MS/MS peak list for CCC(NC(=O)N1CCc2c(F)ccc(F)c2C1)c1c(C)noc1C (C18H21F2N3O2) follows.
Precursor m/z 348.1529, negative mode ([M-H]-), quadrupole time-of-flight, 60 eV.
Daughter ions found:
m/e, int
73.009, 12
93.015, 82
96.046, 3
99.022, 6
101.040, 5
107.030, 7
113.020, 100
119.030, 43
126.034, 15
127.037, 10
128.050, 14
139.036, 13
141.051, 6
146.040, 6
147.048, 21
147.055, 4
148.057, 73
152.032, 17
164.031, 6
166.046, 7
CCS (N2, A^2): 182.1
